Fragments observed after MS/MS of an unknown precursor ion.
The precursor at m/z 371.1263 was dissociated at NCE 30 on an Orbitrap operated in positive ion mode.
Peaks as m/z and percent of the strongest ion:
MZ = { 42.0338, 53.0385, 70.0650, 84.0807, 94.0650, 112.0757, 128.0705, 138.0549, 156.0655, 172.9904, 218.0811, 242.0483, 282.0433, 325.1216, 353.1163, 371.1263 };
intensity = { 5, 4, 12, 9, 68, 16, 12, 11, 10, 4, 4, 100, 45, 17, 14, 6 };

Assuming [M+H]+, subtracting the adduct gives 371.1263 - 1.0073 = 370.1190 Da for the neutral.
Of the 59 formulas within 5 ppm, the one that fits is C16H22N2O6S (-2.3 ppm, RDBE 7).
Interpretation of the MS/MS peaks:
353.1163 C16H21N2O5S+, loss of water (H2O)
325.1216 C15H21N2O4S+, loss of formic acid (or H2O + CO) (CH2O2)
282.0433 C12H12NO5S+, loss of C4H11NO
242.0483 C10H12NO4S+, loss of C6H11NO2
112.0757 C6H10NO+, loss of C10H13NO5S
94.0650 C6H8N+, loss of C10H15NO6S
70.0650 C4H8N+, loss of C12H15NO6S; pyrrolinium (proline/pyrrolidine immonium)
Rough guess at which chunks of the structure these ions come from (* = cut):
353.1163 *C(=O)C1CCCN(C(=O)c2cc(S(=O)(=O)N3CCCC3)c(C)o2)C1
325.1216 *C1CCCN(C(=O)c2cc(S(=O)(=O)N3CCCC3)c(C)o2)C1
282.0433 *C(=O)C1CCCN(C(=O)c2cc(S(*)(=O)=O)c(C)o2)C1
242.0483 *C(=O)c1cc(S(=O)(=O)N2CCCC2)c(C)o1
Correct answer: Cc1oc(C(=O)N2CCCC(C(=O)O)C2)cc1S(=O)(=O)N1CCCC1 with formula C16H22N2O6S
Caveat: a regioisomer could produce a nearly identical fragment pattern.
